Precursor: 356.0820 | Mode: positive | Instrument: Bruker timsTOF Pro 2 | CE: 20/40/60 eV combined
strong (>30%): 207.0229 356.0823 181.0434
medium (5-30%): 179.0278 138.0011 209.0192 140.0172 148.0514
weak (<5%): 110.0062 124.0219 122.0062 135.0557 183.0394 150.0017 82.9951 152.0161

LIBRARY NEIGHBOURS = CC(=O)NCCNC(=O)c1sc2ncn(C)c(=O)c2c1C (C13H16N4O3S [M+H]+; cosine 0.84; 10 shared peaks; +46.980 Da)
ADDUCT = [M+H]+
CANDIDATE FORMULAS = C11H16F3N5OS2 (-0.3 ppm), C16H13N5O3S (+2.3 ppm), C10H13ClF3N7O2 (-6.8 ppm), C12H15ClN7O2P (+9.5 ppm), C11H18ClN3O8 (-9.9 ppm); 116 CHNOPSFCl formulas within 10 ppm
FORMULA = C16H13N5O3S
PRECURSOR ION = C16H14N5O3S+
FRAGMENTS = 207.0229 C9H7N2O2S+; 181.0434 C8H9N2OS+; 179.0278 C8H7N2OS+
SMILES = Cc1c(C(=O)Nc2ccc3[nH]c(=O)[nH]c3c2)sc2ncn(C)c(=O)c12
